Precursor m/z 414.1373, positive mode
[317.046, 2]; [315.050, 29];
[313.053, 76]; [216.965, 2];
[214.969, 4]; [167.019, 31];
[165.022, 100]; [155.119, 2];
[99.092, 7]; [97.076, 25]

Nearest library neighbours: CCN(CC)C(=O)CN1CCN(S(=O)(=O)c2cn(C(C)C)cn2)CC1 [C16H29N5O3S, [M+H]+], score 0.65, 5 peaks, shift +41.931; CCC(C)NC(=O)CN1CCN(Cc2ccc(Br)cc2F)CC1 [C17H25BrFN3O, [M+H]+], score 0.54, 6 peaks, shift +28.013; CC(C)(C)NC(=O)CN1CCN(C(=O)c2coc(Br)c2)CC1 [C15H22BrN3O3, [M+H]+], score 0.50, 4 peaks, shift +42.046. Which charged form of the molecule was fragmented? [M+H]+. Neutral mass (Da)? 413.1288. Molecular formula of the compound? C17H24ClN5O3S. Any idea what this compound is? 2-[4-({4-chloro-1H-pyrrolo[2,3-b]pyridin-3-yl}sulfonyl)piperazin-1-yl]-N,N-diethylacetamide. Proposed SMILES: O=S(=O)(c1c[nH]c2nccc(Cl)c12)N1CCN(CC(=O)N(CC)CC)CC1. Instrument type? Bruker timsTOF Pro 2. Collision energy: 40 eV. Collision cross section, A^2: 199.4.
